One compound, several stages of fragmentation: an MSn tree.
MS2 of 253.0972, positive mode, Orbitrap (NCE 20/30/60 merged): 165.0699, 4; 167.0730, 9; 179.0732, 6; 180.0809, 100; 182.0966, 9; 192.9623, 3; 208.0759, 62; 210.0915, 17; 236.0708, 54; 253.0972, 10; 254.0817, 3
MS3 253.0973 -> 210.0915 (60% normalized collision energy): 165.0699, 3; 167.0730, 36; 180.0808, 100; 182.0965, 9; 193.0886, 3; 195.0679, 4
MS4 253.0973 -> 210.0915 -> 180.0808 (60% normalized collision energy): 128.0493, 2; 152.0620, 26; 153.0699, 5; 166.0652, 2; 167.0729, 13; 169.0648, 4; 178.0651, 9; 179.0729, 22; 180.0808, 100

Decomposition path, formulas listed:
C15H13N2O2+ -(CHNO)-> C14H12NO+ -(CH2O)-> C13H10N+
{"adduct": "[M+H]+", "formula": "C15H12N2O2", "class": "Benzazepines / Dibenzazepines", "smiles": "NC(=O)N1c2ccccc2CC(=O)c2ccccc21", "name": "Oxcarbazepine"}
